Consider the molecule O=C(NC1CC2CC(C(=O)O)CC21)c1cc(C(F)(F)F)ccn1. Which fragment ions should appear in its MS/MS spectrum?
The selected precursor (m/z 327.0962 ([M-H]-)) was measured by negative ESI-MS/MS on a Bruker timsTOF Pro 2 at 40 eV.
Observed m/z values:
intense, above 30% of base peak | 146.023	215.044
moderate, 5-30% | 180.067
faint, below 5% | 188.032	283.110
